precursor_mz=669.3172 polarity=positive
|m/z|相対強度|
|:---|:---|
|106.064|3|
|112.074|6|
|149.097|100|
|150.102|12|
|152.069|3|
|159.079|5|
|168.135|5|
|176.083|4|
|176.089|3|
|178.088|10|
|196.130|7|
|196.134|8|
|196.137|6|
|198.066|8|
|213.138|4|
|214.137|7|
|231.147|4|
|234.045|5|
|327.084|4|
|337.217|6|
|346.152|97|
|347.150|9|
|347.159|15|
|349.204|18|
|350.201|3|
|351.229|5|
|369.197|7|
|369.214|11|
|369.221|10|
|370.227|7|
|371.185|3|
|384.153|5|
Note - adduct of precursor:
[2M+Na]+
Mass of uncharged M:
323.1634
Elemental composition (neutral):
C19H21N3O2
Proposed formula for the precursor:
C38H42N6NaO4+
What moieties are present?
amide; methoxy; benzene ring; pyrazole
Structure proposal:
C(C)(NC(=O)Cn1cc2ccccc2n1)c1ccc(OC)c(C)c1
Instrument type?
Bruker timsTOF Pro 2
Collision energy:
60 eV
Collision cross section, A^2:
254.6
